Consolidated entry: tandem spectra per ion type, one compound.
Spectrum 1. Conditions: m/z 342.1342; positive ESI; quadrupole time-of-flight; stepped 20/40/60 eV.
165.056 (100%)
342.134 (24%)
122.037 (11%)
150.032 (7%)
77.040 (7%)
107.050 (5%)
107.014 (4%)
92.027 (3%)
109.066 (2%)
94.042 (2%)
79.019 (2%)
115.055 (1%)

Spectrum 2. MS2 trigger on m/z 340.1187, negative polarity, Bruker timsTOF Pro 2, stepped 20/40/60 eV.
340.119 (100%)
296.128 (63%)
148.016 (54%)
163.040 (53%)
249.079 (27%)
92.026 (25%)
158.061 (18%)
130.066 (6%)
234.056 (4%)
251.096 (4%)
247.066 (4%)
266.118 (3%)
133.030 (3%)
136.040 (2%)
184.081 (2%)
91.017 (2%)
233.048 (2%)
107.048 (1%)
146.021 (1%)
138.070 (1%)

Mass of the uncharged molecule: 341.1269 from 342.1342 as [M+H]+; 341.1260 from 340.1187 as [M-H]-.
FORMULA: C19H19NO5
FRAGMENTS: from the [M-H]- precursor, 296.128 C18H18NO3-, 163.040 C9H7O3-, 158.061 C10H8NO-, 148.016 C8H4O3-, 92.026 C6H4O-
SMILES: COc1ccc(OC)c(C(=O)N2CCc3c(cccc3C(=O)O)C2)c1
